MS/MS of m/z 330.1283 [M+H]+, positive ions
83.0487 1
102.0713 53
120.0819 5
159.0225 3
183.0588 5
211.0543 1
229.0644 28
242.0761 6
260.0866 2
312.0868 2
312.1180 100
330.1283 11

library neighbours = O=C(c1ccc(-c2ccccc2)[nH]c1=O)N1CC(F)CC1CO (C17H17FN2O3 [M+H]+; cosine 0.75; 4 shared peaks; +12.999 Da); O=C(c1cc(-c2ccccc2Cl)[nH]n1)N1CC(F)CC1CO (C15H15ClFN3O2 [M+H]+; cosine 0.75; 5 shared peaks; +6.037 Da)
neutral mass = 329.1209
candidate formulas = C14H20FN3O3S (+0.3 ppm), C12H22F3N3S2 (+0.9 ppm), C8H21FN7O2PS (+3.4 ppm), C13H19N3O7 (-3.9 ppm); 25 CHNOPSFCl formulas within 5 ppm
formula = C14H20FN3O3S
precursor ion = C14H21FN3O3S+
fragments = 312.1180 C14H19FN3O2S+, 242.0761 C10H13FN3OS+, 183.0588 C8H11N2OS+, 120.0819 C5H11FNO+, 102.0713 C5H9FN+
smiles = CC(C)C(=O)Nc1nc(CC(=O)N2CC(F)CC2CO)cs1
instrument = Orbitrap ID-X
collision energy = NCE 20
